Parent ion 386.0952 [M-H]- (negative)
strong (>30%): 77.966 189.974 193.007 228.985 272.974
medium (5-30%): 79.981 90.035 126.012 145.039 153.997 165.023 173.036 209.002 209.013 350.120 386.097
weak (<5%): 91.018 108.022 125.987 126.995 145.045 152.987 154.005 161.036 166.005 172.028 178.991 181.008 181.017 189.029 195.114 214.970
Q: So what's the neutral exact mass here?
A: 387.1020
Q: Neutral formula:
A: C16H22ClN3O4S
Q: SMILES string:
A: CN(C(=O)CNC(=O)c1ccc(Cl)c(S(N)(=O)=O)c1)C1CCCCC1
Q: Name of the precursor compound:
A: 2-[(4-chloro-3-sulfamoylphenyl)formamido]-N-cyclohexyl-N-methylacetamide
Q: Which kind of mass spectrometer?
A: Bruker timsTOF Pro 2
Q: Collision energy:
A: 40 eV
Q: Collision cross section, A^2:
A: 188.5
